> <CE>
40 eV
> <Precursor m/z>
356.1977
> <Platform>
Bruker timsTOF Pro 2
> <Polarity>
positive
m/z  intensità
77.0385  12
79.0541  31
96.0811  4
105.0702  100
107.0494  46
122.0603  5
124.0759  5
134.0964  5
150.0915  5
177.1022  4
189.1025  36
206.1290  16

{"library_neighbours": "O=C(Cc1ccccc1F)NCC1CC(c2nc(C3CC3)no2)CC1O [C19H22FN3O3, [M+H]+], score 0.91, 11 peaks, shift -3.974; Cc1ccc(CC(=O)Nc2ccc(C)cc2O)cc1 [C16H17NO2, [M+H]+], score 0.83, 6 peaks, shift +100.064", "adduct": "[M+H]+", "candidate_formulas": "C13H31ClN5O2P (+0.1 ppm), C11H27FN7O3P (+2.0 ppm), C20H25N3O3 (+2.3 ppm), C10H26FN9O2S (-2.8 ppm); 43 CHNOPSFCl formulas within 10 ppm", "formula": "C20H25N3O3", "fragments": "206.1290 C11H16N3O+; 189.1025 C11H13N2O+; 134.0964 C9H12N+; 124.0759 C7H10NO+; 122.0603 C7H8NO+; 105.0702 C8H9+; 79.0541 C6H7+; 77.0385 C6H5+", "smiles": "C1CC1c1noc(C2CC(O)C(CNC(=O)Cc3ccccc3C)C2)n1"}
